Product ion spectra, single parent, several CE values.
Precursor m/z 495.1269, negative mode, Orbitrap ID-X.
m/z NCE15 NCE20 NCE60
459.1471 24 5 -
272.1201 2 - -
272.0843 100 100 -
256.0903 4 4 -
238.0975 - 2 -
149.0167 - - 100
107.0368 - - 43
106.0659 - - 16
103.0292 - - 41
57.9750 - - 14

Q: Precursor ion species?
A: [M+Cl]-
Q: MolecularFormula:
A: C25H24N4O3S
Q: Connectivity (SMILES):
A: COc1ccc(N2C(=O)C(CC(=O)Nc3cccc(C)c3)N(Cc3ccncc3)C2=S)cc1
